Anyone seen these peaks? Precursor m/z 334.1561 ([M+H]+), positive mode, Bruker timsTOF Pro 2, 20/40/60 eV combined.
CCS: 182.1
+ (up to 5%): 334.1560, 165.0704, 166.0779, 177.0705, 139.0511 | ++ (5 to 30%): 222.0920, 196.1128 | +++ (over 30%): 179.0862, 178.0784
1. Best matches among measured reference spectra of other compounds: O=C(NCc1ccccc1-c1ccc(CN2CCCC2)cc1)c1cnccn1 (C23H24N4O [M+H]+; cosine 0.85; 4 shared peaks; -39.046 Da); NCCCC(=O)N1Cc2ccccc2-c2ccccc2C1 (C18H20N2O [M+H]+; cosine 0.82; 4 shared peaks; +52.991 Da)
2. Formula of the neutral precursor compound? C20H19N3O2
3. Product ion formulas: 222.0920 C15H12NO+; 196.1128 C14H14N+; 179.0862 C14H11+; 178.0784 C14H10+
4. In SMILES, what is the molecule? Cc1cc(CNC(=O)N2Cc3ccccc3-c3ccccc3C2)no1
